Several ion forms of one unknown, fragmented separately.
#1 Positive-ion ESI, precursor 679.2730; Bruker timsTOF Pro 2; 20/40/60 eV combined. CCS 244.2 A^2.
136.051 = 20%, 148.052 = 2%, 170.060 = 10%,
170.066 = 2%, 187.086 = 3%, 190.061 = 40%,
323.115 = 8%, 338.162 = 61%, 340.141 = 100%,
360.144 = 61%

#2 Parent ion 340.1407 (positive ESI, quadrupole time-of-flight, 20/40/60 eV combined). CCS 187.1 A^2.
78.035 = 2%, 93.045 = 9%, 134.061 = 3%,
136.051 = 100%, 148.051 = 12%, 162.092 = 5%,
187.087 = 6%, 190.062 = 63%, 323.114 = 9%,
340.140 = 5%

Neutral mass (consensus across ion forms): 339.1329 from 679.2730 as [2M+H]+, 339.1334 from 340.1407 as [M+H]+
Provide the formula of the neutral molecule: C17H17N5O3
Top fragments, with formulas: from the [M+H]+ precursor, 323.114 C17H15N4O3+, 190.062 C9H8N3O2+, 187.087 C11H11N2O+, 148.051 C7H6N3O+, 136.051 C6H6N3O+
Structure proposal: N(C(=O)CCn1nc2ccccn2c1=O)c1ccc(C(N)=O)cc1C
